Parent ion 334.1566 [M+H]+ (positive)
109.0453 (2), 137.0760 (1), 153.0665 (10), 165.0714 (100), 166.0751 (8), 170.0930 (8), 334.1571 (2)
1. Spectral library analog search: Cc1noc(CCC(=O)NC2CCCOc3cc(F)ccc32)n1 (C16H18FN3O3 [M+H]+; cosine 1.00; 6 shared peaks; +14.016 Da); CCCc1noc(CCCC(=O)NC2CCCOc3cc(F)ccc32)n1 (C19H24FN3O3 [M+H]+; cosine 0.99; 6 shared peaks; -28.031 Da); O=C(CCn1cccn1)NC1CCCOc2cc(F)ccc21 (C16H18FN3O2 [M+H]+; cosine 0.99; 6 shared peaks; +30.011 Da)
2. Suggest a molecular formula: C17H20FN3O3
3. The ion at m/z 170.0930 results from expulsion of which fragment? C10H9FO
4. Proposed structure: Cc1noc(CCCC(=O)NC2CCCOc3cc(F)ccc32)n1
5. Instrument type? Bruker timsTOF Pro 2
6. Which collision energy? 20 eV
7. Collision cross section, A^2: 179.3
